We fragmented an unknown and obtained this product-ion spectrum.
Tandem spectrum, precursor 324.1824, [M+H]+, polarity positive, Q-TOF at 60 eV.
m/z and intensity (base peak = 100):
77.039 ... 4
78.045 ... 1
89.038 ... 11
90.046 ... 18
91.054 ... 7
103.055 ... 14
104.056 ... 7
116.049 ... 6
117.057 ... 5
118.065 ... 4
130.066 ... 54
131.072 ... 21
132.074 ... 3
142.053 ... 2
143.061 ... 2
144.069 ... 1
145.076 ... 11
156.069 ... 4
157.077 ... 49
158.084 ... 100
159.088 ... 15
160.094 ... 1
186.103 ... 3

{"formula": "C18H21N5O", "smiles": "Cc1noc(C2CCCN(Cc3ccc(-n4ccnc4)cc3)C2)n1"}
